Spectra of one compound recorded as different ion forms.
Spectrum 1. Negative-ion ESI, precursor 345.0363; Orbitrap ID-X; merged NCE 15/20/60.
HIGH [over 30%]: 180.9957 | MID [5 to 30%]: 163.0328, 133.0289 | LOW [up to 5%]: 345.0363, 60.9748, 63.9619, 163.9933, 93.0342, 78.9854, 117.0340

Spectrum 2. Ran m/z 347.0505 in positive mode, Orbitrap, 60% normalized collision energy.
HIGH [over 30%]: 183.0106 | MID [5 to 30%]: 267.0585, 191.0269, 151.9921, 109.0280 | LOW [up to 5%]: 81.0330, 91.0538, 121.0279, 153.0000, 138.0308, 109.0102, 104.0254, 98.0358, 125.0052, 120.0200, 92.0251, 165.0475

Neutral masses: 346.0436 from 345.0363 as [M-H]-, 346.0432 from 347.0505 as [M+H]+.
{"formula": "C16H14N2O3S2", "fragments": "from the [M-H]- precursor, 180.9957 C8H5O3S-, 163.0328 C8H7N2S-", "smiles": "Cc1nc2cc(NC(=O)c3ccccc3S(C)(=O)=O)ccc2s1"}
